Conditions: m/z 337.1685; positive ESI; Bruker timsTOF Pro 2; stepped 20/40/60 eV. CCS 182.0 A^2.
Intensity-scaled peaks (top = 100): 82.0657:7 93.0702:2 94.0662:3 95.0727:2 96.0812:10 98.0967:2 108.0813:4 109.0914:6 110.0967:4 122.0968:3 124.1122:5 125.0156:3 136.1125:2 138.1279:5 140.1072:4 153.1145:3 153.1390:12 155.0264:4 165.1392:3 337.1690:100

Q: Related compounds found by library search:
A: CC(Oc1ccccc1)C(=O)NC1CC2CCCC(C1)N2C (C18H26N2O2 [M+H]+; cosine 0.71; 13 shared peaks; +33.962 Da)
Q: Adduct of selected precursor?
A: [M+H]+
Q: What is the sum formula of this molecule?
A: C18H25ClN2O2
Q: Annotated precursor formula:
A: C18H26ClN2O2+
Q: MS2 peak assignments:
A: 153.1390 C9H17N2+, 138.1279 C9H16N+, 124.1122 C8H14N+, 96.0812 C6H10N+, 82.0657 C5H8N+
Q: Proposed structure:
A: Cc1ccc(Cl)cc1OCC(=O)N1CC2(CCNCC2)CC1C
